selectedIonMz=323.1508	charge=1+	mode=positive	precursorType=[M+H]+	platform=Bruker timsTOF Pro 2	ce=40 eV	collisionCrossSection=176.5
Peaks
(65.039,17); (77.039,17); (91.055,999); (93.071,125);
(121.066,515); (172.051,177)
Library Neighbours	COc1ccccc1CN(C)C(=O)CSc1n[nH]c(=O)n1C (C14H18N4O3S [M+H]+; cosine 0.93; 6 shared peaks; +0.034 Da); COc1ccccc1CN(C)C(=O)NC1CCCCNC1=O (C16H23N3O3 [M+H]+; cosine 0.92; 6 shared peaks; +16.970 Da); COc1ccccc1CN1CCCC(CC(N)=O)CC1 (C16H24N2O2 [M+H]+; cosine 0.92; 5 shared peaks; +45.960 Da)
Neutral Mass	322.1430
Formula	C18H18N4O2
Smiles	COc1ccccc1CN(C)C(=O)c1cnn(-c2ccccc2)n1
